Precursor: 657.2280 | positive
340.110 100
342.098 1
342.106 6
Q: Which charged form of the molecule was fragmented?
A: [2M+Na]+
Q: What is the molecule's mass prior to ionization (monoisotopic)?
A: 317.1198
Q: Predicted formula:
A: C16H19N3O2S
Q: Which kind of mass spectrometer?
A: Bruker timsTOF Pro 2
Q: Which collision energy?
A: 20/40/60 eV combined
Q: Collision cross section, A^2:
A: 244.6
